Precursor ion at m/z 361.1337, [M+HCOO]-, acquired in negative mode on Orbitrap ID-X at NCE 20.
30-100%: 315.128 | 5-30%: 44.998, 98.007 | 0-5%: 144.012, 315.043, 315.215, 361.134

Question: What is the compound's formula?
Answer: C16H20N4OS
Question: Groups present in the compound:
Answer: urea, pyridine, piperidine, thiophene
Question: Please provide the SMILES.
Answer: c1(N2CCC(CNC(=O)Nc3cccs3)CC2)ccccn1
